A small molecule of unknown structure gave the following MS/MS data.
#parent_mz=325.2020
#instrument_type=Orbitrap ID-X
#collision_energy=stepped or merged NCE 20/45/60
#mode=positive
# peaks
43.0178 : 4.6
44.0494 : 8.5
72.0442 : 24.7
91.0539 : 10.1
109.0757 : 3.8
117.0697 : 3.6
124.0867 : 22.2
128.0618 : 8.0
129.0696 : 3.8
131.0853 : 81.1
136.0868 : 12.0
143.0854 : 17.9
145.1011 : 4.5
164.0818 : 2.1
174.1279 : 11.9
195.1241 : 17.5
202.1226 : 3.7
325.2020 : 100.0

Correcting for [M+H]+, the parent compound comes out at 325.2020 - 1.0073 = 324.1947 Da.
My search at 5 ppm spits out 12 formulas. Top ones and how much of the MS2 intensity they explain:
C9H22F2N10O +0.3 ppm, 81%
C19H24N4O -0.9 ppm, 100%
C16H25FN4O2 -4.4 ppm, 100%
Result: C19H24N4O (-0.9 ppm, RDBE 10). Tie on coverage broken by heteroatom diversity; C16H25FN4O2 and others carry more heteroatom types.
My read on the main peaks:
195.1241 C9H15N4O+, loss of C10H10
174.1279 C12H16N+, loss of C7H9N3O
143.0854 C11H11+, loss of C8H14N4O
136.0868 C7H10N3+, loss of C12H15NO
131.0853 C10H11+, loss of C9H14N4O
124.0867 C6H10N3+, loss of C13H15NO
91.0539 C7H7+, loss of C12H18N4O; benzyl/tropylium
72.0442 C3H6NO+, loss of C16H19N3
44.0494 C2H6N+, loss of C17H19N3O
Likely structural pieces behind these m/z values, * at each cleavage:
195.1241 *N(C)C(=O)Cn1nnc2c1CCCC2
136.0868 *Cn1nnc2c1CCCC2
131.0853 *C1CCCc2ccccc21
124.0867 *n1nnc2c1CCCC2
Our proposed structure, c12c(nnn1CC(=O)N(C)C1CCCc3ccccc31)CCCC2, matches the formula C19H24N4O.
